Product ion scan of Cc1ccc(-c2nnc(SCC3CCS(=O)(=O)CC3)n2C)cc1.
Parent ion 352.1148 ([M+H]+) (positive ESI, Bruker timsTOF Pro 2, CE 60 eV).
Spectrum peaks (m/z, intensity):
206.076 82
204.059 9
172.088 14
147.093 24
133.077 12
132.082 31
118.066 32
117.058 10
91.055 35
81.071 100
79.055 53
77.040 12
CCS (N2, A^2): 183.9
